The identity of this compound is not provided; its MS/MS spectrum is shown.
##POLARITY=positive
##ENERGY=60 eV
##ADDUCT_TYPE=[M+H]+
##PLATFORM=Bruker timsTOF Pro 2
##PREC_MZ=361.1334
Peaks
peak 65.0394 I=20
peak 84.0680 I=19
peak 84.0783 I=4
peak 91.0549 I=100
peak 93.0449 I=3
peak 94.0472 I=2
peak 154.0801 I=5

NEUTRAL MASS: 360.1256
PRECURSOR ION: C17H21N4O3S+
FRAGMENTS: 93.0449 C5H5N2+; 91.0549 C7H7+; 84.0680 C4H8N2+
DIAGNOSTIC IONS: 91.0549 = benzyl/tropylium
FORMULA: C17H20N4O3S
RDBE: 10
GROUPS: amide; sulfonamide; benzene ring; piperazine
SMILES: Cc1cnc(C(=O)N2CCN(S(=O)(=O)Cc3ccccc3)CC2)cn1
